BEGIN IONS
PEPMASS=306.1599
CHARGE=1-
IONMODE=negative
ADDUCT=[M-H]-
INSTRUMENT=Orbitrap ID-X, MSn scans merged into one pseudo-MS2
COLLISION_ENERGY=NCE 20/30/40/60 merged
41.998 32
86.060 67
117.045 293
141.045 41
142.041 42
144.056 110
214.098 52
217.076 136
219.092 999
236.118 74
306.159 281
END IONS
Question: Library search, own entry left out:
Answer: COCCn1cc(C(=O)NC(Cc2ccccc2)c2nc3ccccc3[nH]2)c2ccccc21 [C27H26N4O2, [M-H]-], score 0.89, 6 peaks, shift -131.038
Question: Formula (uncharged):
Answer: C19H21N3O
Question: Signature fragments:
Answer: 41.998 = cyanate
Question: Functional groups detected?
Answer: amide; benzene ring; imidazole
Question: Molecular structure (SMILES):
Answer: O=C(NC(Cc1ccccc1)c1nc2ccccc2[nH]1)C(C)C
